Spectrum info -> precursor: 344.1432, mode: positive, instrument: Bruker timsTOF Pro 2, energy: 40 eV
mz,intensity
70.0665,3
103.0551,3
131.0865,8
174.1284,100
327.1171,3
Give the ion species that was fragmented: [M+H]+
Formula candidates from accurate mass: C18H21N3O2S (+1.4 ppm), C10H17N9O5 (+1.9 ppm), C11H24ClFN5O2P (+5.6 ppm), C15H23Cl2N5 (+8.4 ppm), C7H18F5N7O3 (-9.3 ppm); 59 CHNOPSFCl formulas within 10 ppm
What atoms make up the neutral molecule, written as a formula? C18H21N3O2S
Write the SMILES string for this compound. NC(=O)c1ccsc1NC(=O)CN1CCC(c2ccccc2)CC1
Known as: 2-[2-(4-phenylpiperidin-1-yl)acetamido]thiophene-3-carboxamide
